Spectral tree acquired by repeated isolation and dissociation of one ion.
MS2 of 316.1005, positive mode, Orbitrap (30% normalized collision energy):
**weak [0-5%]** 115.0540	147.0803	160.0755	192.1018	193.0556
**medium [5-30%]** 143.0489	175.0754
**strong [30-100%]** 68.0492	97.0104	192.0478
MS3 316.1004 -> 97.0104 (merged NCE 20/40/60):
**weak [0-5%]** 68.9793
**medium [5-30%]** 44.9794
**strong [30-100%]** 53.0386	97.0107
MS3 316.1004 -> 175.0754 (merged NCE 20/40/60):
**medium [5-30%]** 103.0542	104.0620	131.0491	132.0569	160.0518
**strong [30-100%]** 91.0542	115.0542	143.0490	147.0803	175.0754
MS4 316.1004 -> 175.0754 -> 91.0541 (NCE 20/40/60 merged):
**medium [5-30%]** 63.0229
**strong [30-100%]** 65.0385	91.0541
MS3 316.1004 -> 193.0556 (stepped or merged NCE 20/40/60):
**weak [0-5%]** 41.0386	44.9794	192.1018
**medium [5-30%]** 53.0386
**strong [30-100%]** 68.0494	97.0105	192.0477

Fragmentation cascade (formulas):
C17H18NO3S+ -(C12H13NO3)-> C5H5S+
C17H18NO3S+ -(C6H7NOS)-> C11H11O2+ -(C4H4O2)-> C7H7+
C17H18NO3S+ -(C7H7O2)-> C10H11NOS+
ADDUCT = [M+H]+
FORMULA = C17H17NO3S
SMILES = C(#CCOc1ccccc1OC)CNC(=O)Cc1cccs1
